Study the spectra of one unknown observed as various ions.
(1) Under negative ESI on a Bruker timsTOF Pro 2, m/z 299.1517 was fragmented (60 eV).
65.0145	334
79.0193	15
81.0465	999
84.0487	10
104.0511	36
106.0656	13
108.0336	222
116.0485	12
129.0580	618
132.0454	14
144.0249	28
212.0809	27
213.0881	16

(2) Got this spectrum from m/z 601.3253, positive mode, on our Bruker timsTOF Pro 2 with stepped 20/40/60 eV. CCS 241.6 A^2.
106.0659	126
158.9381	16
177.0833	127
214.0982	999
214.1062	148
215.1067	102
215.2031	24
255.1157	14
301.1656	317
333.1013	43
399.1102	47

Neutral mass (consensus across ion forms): 300.1590 from 299.1517 as [M-H]-, 300.1590 from 601.3253 as [2M+H]+
1. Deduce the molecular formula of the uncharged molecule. C16H20N4O2
2. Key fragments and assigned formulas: from the [2M+H]+ precursor, 301.1656 C16H21N4O2+; 214.0982 C12H12N3O+; 106.0659 C7H8N+
3. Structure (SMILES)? Cc1cc(C(=O)Nc2ccc(CN3CCOCC3)cc2)[nH]n1
